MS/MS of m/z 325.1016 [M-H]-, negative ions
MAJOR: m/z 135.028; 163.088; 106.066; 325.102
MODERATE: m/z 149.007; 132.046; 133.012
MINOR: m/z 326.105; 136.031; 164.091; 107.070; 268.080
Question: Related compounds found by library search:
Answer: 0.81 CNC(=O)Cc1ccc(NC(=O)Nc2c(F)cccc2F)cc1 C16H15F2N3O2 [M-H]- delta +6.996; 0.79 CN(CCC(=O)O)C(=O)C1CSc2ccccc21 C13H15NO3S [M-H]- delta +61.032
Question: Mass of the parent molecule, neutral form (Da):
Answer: 326.1089
Question: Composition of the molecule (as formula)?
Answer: C18H18N2O2S
Question: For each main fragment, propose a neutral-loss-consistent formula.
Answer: 163.088 C9H11N2O-, 135.028 C8H7S-, 106.066 C7H8N-
Question: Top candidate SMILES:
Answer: CNC(=O)Cc1ccccc1NC(=O)C1CSc2ccccc21
Question: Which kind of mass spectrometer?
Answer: Bruker timsTOF Pro 2
Question: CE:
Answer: 20/40/60 eV combined
Question: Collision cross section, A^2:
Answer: 187.8
